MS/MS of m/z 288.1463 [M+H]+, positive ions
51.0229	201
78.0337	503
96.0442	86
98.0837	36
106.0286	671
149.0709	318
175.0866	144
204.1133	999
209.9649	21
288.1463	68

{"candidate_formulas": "C9H20F3N5S (-0.4 ppm), C8H23Cl2N7 (-0.6 ppm), C14H17N5O2 (+2.8 ppm), C14H25NOS2 (+4.4 ppm); 9 CHNOPSFCl formulas within 5 ppm", "formula": "C14H17N5O2", "groups": "amide, tertiary amine, pyridine, piperazine", "name": "1-[(5-methyl-1,2,4-oxadiazol-3-yl)methyl]-4-(pyridine-3-carbonyl)piperazine", "smiles": "O=C(c1cccnc1)N1CCN(Cc2noc(C)n2)CC1", "instrument": "Orbitrap ID-X, MSn scans merged into one pseudo-MS2", "collision_energy": "stepped or merged NCE 20/30/40/60"}
